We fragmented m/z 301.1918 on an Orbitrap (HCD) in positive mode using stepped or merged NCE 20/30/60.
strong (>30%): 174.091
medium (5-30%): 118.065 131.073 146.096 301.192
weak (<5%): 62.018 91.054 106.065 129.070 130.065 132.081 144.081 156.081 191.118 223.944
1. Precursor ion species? [M+H]+
2. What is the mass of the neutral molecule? 300.1838
3. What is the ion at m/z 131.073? C9H9N+
4. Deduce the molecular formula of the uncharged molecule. C18H24N2O2
5. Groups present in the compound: amide; lactam; benzene ring
6. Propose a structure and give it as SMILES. Cc1ccc(N2CC(NC(=O)C3CCCCC3)CC2=O)cc1
